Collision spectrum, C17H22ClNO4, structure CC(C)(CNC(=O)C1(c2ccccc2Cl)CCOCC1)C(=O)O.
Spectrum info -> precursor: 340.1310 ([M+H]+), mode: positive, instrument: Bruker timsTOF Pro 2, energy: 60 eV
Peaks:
#m/z (Th)|Intensity|ion
125.0163|100|C7H6Cl+
142.0783|28|C11H10+
130.0783|26|C10H10+
103.0552|19|C8H7+
129.0705|19|C10H9+
115.0550|19|C9H7+
116.0629|18|C9H8+
139.0318|14|C8H8Cl+
Collision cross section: 170.0
